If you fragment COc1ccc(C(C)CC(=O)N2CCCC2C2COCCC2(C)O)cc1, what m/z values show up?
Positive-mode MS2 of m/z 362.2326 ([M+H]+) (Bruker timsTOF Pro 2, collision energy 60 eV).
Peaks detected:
70.0659; 57 = C4H8N+ | 77.0396; 11 = C6H5+ | 79.0553; 14 = C6H7+ | 91.0549; 5 = C7H7+ | 96.0815; 2 = C6H10N+ | 103.0549; 15 = C8H7+
105.0704; 46 = C8H9+ | 120.0574; 10 = C8H8O+ | 134.0974; 4 = C9H12N+ | 135.0809; 100 = C9H11O+ | 138.1285; 6 = C9H16N+ | 148.1128; 4 = C10H14N+
150.1288; 3 = C10H16N+ | 168.1394; 2 = C10H18NO+
Collision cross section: 181.2
